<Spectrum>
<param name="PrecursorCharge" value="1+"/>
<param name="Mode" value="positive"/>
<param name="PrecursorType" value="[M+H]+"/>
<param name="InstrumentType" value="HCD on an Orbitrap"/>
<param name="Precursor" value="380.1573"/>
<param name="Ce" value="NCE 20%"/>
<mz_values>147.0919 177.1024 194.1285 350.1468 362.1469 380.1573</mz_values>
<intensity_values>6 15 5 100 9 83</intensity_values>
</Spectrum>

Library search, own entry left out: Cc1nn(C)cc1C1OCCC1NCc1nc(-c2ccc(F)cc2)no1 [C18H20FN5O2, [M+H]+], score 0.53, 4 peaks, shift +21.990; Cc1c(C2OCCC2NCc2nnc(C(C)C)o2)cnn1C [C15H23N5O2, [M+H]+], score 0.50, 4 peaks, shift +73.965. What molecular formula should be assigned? C19H20F3N3O2. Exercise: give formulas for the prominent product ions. 362.1469 C19H19F3N3O+; 350.1468 C18H19F3N3O+; 177.1024 C10H13N2O+. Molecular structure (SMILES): O=C(Cc1ccc(C(F)(F)F)cc1)N1CCc2[nH]cnc2C12CCOCC2.
